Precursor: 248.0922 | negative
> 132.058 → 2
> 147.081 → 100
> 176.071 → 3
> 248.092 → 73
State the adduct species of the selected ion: [M-H]-. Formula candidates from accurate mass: C7H16N5O3P (+1.6 ppm), C11H17F2NOS (-1.7 ppm), C13H15NO4 (-2.5 ppm); 6 CHNOPSFCl formulas within 5 ppm. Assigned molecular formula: C13H15NO4. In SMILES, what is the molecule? COc1cccc(C2C(C(=O)O)CC(=O)N2C)c1. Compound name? 2-(3-methoxyphenyl)-1-methyl-5-oxopyrrolidine-3-carboxylic acid. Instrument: Orbitrap ID-X. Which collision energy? NCE 20.
